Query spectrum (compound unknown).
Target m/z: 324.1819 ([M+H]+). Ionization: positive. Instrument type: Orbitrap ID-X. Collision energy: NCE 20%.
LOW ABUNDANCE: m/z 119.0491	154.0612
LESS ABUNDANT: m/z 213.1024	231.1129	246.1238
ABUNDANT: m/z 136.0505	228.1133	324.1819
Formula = C18H21N5O
Smiles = Cc1cc(C)n(Cc2cccc(C(=O)Nc3c(C)n[nH]c3C)c2)n1
